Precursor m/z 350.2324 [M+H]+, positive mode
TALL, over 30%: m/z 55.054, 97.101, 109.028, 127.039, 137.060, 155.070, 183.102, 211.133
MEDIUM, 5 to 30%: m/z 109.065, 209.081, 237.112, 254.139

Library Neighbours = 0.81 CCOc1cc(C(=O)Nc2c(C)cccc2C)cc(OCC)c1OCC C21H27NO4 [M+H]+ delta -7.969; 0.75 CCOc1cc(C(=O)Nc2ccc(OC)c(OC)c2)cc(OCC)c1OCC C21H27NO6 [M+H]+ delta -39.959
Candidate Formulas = C20H31NO4 (-0.5 ppm), C13H31N7O2S (-2.5 ppm), C13H28F5N5 (-3.9 ppm); 10 CHNOPSFCl formulas within 5 ppm
Formula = C20H31NO4
Fragments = 211.133 C12H19O3+; 183.102 C10H15O3+; 55.054 C4H7+
Groups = amide; benzene ring
Smiles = CCOc1cc(C(=O)NC2CCCCC2C)cc(OCC)c1OCC
Instrument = Orbitrap ID-X
Collision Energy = NCE 45%
